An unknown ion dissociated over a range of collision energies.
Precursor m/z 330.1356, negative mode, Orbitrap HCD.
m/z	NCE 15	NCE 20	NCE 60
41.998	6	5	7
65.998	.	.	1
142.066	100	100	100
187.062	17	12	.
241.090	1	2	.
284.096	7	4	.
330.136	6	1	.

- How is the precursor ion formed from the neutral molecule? [M-H]-
- List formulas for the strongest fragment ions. 187.062 C9H7N4O-, 142.066 C10H8N-
- Which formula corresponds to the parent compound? C19H17N5O
- Write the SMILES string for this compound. c1ccn2c(CCNC(=O)Nc3cccc4ccccc34)nnc2c1
